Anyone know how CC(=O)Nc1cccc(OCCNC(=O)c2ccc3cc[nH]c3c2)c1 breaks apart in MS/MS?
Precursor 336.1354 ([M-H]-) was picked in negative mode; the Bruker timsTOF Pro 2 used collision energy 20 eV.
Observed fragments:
Strong, above 30% of base peak at m/z 150.056; 185.072; 336.136.
Medium, 5-30% at m/z 294.125.
Weak, below 5% at m/z 108.046; 155.061.
